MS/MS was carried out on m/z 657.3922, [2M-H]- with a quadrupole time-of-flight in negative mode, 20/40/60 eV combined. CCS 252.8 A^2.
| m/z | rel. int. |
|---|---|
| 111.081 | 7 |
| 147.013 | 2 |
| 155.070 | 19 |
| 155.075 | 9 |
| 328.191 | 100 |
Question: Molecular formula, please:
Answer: C20H27NO3
Question: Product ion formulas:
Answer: 328.191 C20H26NO3-, 155.075 C11H9N-, 155.070 C8H11O3-, 111.081 C7H11O-
Question: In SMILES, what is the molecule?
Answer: C(C(C)C)C(CC(=O)O)C(=O)N1CC2CC(c3ccccc3)C2C1
Question: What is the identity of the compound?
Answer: rac-5-methyl-3-[(1R,5S,6R)-6-phenyl-3-azabicyclo[3.2.0]heptane-3-carbonyl]hexanoic acid
